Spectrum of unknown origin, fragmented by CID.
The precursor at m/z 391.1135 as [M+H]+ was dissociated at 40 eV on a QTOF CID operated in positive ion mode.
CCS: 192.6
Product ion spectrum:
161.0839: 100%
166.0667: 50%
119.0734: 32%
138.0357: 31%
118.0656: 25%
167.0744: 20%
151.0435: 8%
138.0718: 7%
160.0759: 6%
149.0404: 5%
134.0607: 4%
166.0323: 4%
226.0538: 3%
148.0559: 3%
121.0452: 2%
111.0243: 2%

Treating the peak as [M+H]+ leaves a neutral of 391.1135 - 1.0073 = 390.1062 Da.
170 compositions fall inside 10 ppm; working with C19H19FN2O4S (+3.2 ppm; RDBE 11).
Fragment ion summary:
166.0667 C9H9FNO+, loss of C10H11NO3S
161.0839 C10H11NO+, loss of C9H9FNO3S
160.0759 C10H10NO+, loss of C9H10FNO3S
138.0718 C8H9FN+, loss of C11H11NO4S
138.0357 C7H5FNO+, loss of C12H15NO3S
119.0734 C8H9N+, loss of C11H11FNO4S
118.0656 C8H8N+, loss of C11H12FNO4S
Pieces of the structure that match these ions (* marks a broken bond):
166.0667 *N1CC(C)Oc2cc(F)ccc21
161.0839 *c1ccc2c(c1)CCN2C(C)=O
160.0759 *c1ccc2c(c1)CCN2C(C)=O
119.0734 *c1ccc2c(c1)CCN2*
Spectrum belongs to 1-{5-[(7-fluoro-2-methyl-3,4-dihydro-2H-1,4-benzoxazin-4-yl)sulfonyl]-2,3-dihydro-1H-indol-1-yl}ethan-1-one (C19H19FN2O4S); structure given as CC(=O)N1CCc2cc(S(=O)(=O)N3CC(C)Oc4cc(F)ccc43)ccc21.
